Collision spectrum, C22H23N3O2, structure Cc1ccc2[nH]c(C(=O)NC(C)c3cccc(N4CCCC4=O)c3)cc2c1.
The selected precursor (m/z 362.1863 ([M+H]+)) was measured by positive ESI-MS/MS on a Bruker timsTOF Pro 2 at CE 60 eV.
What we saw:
69.034 / 172 C4H5O+
103.054 / 243 C8H7+
105.070 / 159 C8H9+
106.066 / 99 C7H8N+
117.058 / 380 C8H7N+
118.065 / 308 C8H8N+
120.081 / 405 C8H10N+
130.066 / 412 C9H8N+
132.081 / 999 C9H10N+
144.082 / 404 C10H10N+
145.089 / 210 C10H11N+
158.061 / 123 C10H8NO+
158.097 / 94 C11H12N+
160.112 / 118 C11H14N+
170.097 / 839 C12H12N+
188.107 / 633 C12H14NO+
CCS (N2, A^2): 192.6
